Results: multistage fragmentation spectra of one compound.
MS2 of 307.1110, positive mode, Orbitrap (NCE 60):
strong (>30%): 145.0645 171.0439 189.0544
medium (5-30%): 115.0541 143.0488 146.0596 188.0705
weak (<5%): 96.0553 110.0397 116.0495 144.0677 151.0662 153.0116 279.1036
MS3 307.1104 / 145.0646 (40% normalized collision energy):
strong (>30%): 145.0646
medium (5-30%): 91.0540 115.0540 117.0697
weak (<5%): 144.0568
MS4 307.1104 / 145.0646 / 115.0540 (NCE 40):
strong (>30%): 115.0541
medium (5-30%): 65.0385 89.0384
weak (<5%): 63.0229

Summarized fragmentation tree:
C15H19N2O3S+, minus C5H10N2O2S gives C10H9O+, minus CH2O gives C9H7+
{"adduct": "[M+H]+", "formula": "C15H18N2O3S", "smiles": "CC(C)OC(=O)C1C2NC(=S)NC1(C)Oc1ccccc12"}
